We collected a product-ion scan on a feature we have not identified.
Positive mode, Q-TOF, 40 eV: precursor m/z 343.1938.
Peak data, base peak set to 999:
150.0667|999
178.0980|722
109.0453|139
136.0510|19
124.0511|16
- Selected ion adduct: [M+H]+
- Suggest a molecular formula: C19H23FN4O
- Molecular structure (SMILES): Cn1nc(C2CCC2)cc1NC(=O)N(Cc1ccccc1F)C1CC1
